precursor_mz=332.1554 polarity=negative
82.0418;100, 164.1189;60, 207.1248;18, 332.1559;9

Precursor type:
[M-H]-
Neutral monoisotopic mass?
333.1623
Neutral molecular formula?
C16H23N5OS
Main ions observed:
207.1248 C10H15N4O-; 164.1189 C9H14N3-; 82.0418 C3H4N3-
Degree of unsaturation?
8
Enter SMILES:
Cc1cnc(CCNC(=O)Nc2ccnn2C2CCCCC2)s1
MS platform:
Bruker timsTOF Pro 2
CE:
stepped 20/40/60 eV
Collision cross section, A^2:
185.7
